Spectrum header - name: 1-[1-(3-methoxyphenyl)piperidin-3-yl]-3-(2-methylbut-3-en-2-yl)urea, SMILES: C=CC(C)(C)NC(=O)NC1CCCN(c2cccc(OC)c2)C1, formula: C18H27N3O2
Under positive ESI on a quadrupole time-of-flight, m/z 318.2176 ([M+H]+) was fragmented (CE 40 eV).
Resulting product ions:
peak_mz | I(rel) | ion
--- | --- | ---
190.1240 | 100 | C12H16NO+
188.1077 | 10 | C12H14NO+
175.1000 | 9 | C11H13NO+
162.0924 | 13 | C10H12NO+
147.1050 | 2 | C10H13N+
134.0610 | 5 | C8H8NO+
CCS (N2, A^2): 186.7
